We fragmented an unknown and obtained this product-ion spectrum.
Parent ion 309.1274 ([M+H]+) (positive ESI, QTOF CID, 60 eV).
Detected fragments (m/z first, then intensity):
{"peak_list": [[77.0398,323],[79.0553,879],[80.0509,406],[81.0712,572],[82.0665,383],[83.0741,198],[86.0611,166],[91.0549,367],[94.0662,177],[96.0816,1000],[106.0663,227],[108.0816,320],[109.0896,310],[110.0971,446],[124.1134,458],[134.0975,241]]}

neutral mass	308.1195
precursor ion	C15H21N2O3S+
formula	C15H20N2O3S
groups	ester; methoxy; urea; pyrrolidine; thiophene
smiles	COC(=O)c1csc(NC(=O)N2CCCC2C2CCC2)c1
